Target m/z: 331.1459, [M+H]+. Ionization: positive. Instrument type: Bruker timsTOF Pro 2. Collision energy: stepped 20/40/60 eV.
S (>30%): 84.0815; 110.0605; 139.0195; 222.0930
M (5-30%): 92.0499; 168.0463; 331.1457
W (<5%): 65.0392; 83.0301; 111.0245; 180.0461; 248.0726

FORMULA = C18H19FN2O3
DIAGNOSTIC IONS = 84.0815 = tetrahydropyridinium (piperidine type)
SMILES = Cc1cccc(OC2CCN(C(=O)c3c(O)cccc3F)CC2)n1
